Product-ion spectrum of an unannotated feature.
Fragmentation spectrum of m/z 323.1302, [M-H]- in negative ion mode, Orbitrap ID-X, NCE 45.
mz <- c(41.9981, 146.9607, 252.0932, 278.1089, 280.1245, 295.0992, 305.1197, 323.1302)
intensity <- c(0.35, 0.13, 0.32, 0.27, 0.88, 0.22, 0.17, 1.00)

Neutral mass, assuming [M-H]-: 323.1302 + 1.0073 = 324.1375 Da.
Elemental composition C18H17FN4O (-3.6 ppm, RDBE 12), picked from 23 formulas within 5 ppm.
Fragment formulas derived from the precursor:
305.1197 C18H14FN4-, loss of water (H2O)
295.0992 C16H12FN4O-, loss of ethylene (C2H4)
280.1245 C17H15FN3-, loss of isocyanic acid (CHNO)
278.1089 C17H13FN3-, loss of formamide (or NH3 + CO) (CH3NO)
252.0932 C15H11FN3-, loss of C3H5NO
41.9981 CNO-, loss of C17H16FN3; cyanate
Correct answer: NC(=O)c1cccc2[nH]c(-c3ccc(C4CCCN4)cc3F)nc12 with formula C18H17FN4O
